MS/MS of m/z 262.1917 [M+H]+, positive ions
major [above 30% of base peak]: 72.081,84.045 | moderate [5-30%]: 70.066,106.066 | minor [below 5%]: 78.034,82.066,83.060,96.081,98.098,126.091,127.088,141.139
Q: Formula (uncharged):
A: C15H23N3O
Q: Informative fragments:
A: 70.066 = pyrrolinium (proline/pyrrolidine immonium)
Q: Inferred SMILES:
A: CC(C)N1CCC(N(C)CCc2ccccn2)C1=O
Q: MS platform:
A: Bruker timsTOF Pro 2
Q: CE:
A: 60 eV
Q: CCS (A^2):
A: 159.6
